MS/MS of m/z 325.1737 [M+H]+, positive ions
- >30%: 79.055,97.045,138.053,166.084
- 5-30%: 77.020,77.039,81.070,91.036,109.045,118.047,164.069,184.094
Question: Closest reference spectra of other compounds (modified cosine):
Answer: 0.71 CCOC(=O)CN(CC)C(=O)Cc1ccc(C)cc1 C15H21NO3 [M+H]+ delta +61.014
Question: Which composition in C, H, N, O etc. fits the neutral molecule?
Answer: C14H23F3N2O3
Question: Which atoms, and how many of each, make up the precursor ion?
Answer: C14H24F3N2O3+
Question: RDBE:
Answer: 3
Question: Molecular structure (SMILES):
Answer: CCC1OCCC1NC(=O)N1CCC(C(F)(F)F)C(CO)C1
Question: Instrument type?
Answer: Bruker timsTOF Pro 2
Question: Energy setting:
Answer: 60 eV
Question: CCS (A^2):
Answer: 168.9
